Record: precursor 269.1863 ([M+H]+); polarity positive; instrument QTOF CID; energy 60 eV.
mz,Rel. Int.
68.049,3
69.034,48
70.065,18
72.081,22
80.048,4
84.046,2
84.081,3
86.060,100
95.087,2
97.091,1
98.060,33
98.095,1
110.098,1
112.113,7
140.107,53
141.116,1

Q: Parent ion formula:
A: C14H25N2O3+
Q: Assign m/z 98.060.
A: C5H8NO+
Q: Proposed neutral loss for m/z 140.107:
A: C6H11NO2
Q: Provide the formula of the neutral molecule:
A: C14H24N2O3
Q: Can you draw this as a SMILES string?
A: CC(C)C(C(=O)NCC1CCCO1)N1CCCC1=O
